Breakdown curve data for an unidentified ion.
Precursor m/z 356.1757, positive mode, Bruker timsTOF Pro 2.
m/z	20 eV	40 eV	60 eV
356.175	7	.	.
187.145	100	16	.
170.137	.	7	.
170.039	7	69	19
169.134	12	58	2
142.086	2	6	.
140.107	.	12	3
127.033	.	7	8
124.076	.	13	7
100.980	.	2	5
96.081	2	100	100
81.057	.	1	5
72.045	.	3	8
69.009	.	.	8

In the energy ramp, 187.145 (C9H19N2O2+) starts as the base peak and 96.081 (C6H10N+) ends as it.
Adduct	[M+H]+
Fragments	187.145 C9H19N2O2+, 170.039 C6H8N3OS+, 169.134 C9H17N2O+, 140.107 C8H14NO+, 124.076 C7H10NO+, 96.081 C6H10N+
Formula	C15H25N5O3S
Smiles	CCCc1nnc(NC(=O)N2CCCC(O)(CC(=O)N(C)C)C2)s1
